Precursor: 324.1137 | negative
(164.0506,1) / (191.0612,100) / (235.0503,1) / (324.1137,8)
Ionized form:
[M-H]-
Based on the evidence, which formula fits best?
C21H15N3O
Fragment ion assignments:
191.0612 C13H7N2-
Unsaturation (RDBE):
16
Any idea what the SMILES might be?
Cc1ccccc1NC(=O)c1cc(C#N)c2c3ccccc3ccn12
Instrument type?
Orbitrap ID-X, MSn scans merged into one pseudo-MS2
Which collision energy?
NCE 20/30/40/60 merged
